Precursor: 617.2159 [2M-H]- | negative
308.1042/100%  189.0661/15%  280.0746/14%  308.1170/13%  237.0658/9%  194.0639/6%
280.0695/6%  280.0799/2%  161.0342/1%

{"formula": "C17H15N3O3", "smiles": "CCn1c(=O)[nH]c2cc(C(=O)Nc3ccccc3)ccc2c1=O", "name": "3-ethyl-2,4-dioxo-N-phenyl-1,2,3,4-tetrahydroquinazoline-7-carboxamide", "instrument": "Bruker timsTOF Pro 2", "collision_energy": "60 eV", "ccs": "244.9"}
